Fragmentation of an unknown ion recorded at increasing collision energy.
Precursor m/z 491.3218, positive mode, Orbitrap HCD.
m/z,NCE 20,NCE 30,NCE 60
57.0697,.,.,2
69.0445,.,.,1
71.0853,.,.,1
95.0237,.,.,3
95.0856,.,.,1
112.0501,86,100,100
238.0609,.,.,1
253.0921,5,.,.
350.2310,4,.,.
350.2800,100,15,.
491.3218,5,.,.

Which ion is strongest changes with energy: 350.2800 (C20H36N3O2+) at the low end, 112.0501 (C4H6N3O+) at the high end.
Ionized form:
[M+H]+
Predicted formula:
C26H42N4O5
Library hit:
Sapacitabine
Connectivity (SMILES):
CCCCCCCCCCCCCCCC(=O)Nc1ccn(C2OC(CO)C(O)C2C#N)c(=O)n1
